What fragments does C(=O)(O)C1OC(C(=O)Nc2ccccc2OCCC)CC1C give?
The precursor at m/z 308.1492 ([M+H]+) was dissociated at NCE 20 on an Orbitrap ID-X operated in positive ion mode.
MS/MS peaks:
83.049 (15, C5H7O+), 101.060 (40, C5H9O2+), 110.060 (13, C6H8NO+), 129.055 (24, C6H9O3+), 152.107 (100, C9H14NO+), 234.149 (24, C14H20NO2+), 262.144 (33, C15H20NO3+), 308.149 (25, C16H22NO5+)
